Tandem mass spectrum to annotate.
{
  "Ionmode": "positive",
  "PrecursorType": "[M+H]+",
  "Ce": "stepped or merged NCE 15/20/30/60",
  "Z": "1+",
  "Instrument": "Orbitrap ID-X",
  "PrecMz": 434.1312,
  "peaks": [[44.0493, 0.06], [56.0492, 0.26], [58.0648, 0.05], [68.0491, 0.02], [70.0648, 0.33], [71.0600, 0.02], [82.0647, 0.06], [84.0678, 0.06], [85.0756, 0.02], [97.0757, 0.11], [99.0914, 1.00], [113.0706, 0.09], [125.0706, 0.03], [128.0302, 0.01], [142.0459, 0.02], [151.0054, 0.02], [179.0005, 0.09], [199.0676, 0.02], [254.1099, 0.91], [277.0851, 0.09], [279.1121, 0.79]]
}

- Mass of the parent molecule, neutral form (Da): 433.1229
- Formula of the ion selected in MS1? C19H19ClF2N7O+
- Assign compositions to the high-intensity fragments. 279.1121 C12H16ClN6+; 254.1099 C12H14F2N3O+; 99.0914 C5H11N2+; 70.0648 C4H8N+; 56.0492 C3H6N+
- m/z 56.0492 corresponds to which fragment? C3H6N+
- Neutral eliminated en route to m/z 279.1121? C7H3F2NO
- Molecular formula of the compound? C19H18ClF2N7O
- Unsaturation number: 13
- Moieties: tertiary amine; urea; benzene ring; piperazine; aryl fluoride; aryl chloride
- Translate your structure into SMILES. O=C(Nc1c(F)cccc1F)N1CCN(Cc2nnnn2-c2ccc(Cl)cc2)CC1
